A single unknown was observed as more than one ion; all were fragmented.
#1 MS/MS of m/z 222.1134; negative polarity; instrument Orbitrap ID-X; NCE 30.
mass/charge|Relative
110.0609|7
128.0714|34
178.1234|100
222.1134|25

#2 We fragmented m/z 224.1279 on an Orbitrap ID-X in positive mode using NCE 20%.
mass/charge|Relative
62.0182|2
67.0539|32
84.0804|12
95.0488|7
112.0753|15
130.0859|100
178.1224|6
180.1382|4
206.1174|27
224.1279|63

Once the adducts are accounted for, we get 223.1207 from 222.1134 as [M-H]-, 223.1206 from 224.1279 as [M+H]+.
{"formula": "C12H17NO3", "fragments": "from the [M+H]+ precursor, 206.1174 C12H16NO2+, 130.0859 C6H12NO2+, 112.0753 C6H10NO+, 84.0804 C5H10N+, 67.0539 C5H7+", "smiles": "O=C(O)C1CCCN(C(=O)C2CC=CC2)C1"}
